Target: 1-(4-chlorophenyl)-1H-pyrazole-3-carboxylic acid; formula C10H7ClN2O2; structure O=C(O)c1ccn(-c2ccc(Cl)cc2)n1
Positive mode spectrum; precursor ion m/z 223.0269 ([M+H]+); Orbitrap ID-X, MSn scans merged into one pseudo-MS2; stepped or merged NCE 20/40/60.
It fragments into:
STRONG (> 30 %)	114.034 115.041 142.052 [C9H6N2+] 223.027 [C10H8ClN2O2+]
MEDIUM (5–30 %)	62.015 63.023 88.018 88.031 89.038 90.046
WEAK (≤ 5 %)	64.018 129.010 133.052 139.005 141.044 [C9H5N2+] 150.010
